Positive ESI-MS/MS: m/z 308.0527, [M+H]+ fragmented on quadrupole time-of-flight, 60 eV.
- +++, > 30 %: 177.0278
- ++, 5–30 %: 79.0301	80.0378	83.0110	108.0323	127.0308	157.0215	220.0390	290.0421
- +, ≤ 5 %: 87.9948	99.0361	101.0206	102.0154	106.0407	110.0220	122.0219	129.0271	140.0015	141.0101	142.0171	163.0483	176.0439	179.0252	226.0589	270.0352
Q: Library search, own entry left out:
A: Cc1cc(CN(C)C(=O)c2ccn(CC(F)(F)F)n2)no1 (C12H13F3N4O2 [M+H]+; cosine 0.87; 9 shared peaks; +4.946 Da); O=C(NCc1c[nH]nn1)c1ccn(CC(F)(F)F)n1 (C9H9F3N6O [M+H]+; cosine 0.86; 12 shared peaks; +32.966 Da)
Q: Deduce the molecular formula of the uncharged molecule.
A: C10H9ClF3N5O
Q: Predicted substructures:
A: amide; pyrazole; trifluoromethyl; aryl chloride
Q: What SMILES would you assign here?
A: Cn1cc(Cl)c(NC(=O)c2ccn(CC(F)(F)F)n2)n1
